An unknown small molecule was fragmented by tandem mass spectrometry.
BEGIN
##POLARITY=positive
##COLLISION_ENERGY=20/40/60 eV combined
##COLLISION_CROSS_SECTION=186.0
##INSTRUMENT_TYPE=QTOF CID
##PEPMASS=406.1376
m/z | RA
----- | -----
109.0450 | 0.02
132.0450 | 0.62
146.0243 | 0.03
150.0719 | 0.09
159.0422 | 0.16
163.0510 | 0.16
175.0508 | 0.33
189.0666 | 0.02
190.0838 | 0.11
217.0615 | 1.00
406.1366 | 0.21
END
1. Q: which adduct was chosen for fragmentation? [M+H]+
2. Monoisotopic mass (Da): 405.1300
3. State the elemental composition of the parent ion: C20H19F3N3O3+
4. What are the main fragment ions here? 217.0615 C11H9N2O3+, 190.0838 C9H11F3N+, 159.0422 C8H6F3+, 150.0719 C9H9FN+
5. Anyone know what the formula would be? C20H18F3N3O3
6. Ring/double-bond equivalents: 12
7. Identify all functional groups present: amide, benzene ring, pyrimidine, trifluoromethyl
8. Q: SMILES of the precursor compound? CN(Cc1ccccc1C(F)(F)F)C(=O)CCn1c(=O)[nH]c(=O)c2ccccc21
